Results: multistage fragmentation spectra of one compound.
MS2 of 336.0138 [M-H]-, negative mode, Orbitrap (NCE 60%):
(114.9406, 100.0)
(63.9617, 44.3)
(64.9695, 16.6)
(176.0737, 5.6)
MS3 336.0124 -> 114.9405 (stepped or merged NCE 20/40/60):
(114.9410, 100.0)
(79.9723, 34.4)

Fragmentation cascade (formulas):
C12H15ClNO4S2- -(C8H15NO4S)-> C4ClS-
Question: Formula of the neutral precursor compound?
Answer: C12H16ClNO4S2
Question: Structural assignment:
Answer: CC1CC(C)CN(S(=O)(=O)c2cc(C(=O)O)c(Cl)s2)C1
